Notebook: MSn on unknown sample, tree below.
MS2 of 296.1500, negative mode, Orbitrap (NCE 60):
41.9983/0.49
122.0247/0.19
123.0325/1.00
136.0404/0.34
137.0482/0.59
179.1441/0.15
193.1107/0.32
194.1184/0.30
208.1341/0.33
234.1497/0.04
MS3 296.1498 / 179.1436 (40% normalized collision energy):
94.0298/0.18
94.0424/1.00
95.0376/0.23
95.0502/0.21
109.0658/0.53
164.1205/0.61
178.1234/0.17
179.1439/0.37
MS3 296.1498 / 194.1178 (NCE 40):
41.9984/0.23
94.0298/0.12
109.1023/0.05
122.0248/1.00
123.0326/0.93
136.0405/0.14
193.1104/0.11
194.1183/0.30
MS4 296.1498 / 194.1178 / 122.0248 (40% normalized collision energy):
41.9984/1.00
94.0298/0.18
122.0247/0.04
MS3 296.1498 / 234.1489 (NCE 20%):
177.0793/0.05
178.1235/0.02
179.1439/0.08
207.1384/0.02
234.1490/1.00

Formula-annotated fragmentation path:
C15H22NO5-, minus C4H6O3 gives C11H16NO2-, minus C5H12 gives C6H4NO2-
C15H22NO5-, minus CH2O3 gives C14H20NO2-
1. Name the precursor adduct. [M-H]-
2. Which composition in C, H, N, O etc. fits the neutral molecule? C15H23NO5
3. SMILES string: CCCCCCC1=C(C)C(=O)N(C(C(=O)O)C(C)O)C1=O
